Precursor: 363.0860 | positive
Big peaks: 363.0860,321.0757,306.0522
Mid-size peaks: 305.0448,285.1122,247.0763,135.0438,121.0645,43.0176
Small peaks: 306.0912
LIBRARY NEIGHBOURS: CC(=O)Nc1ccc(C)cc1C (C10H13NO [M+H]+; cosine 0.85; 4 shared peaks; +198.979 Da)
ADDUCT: [M+H-2H2O]+
FORMULA: C21H18O8
RDBE: 13
CLASS: Benzenoids > Naphthacenes
NAME: Daunomycinone
SMILES: COc1cccc2c1C(=O)c1c(O)c3c(c(O)c1C2=O)CC(O)(C(C)=O)CC3O
INSTRUMENT: Orbitrap ID-X
COLLISION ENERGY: merged NCE 20/30/60
